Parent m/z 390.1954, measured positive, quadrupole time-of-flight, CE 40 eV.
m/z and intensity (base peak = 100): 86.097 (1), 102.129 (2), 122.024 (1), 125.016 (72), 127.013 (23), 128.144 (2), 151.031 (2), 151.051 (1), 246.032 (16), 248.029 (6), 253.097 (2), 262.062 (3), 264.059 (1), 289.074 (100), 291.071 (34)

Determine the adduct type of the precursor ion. [M+H]+. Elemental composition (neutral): C21H28ClN3O2. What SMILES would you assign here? c1(Cn2cc(C(=O)NCCN(C(C)C)C(C)C)ccc2=O)ccccc1Cl.
